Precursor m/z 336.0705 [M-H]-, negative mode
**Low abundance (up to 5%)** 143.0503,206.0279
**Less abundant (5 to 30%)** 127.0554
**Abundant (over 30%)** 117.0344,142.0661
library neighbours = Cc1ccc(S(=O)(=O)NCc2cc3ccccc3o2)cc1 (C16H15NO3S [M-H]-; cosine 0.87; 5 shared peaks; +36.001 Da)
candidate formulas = C19H15NO3S (+1.5 ppm), C10H16ClN5O6 (-3.4 ppm), C10H15N3O10 (+6.0 ppm); 87 CHNOPSFCl formulas within 10 ppm
formula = C19H15NO3S
smiles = O=S(=O)(NCc1cc2ccccc2o1)c1ccc2ccccc2c1
instrument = Bruker timsTOF Pro 2
collision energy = 60 eV
ccs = 181.0
